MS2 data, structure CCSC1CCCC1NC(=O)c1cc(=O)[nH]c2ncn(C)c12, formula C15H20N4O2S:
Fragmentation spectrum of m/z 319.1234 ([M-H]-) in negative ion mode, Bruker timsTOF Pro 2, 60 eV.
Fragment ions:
(146.037,0.593) | (134.038,0.112) | (133.028,1.000) | (130.040,0.133) <C7H4N3-> | (121.041,0.353) | (119.024,0.535) <C6H3N2O-> | (118.041,0.938) <C6H4N3-> | (94.030,0.835)
CCS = 175.1
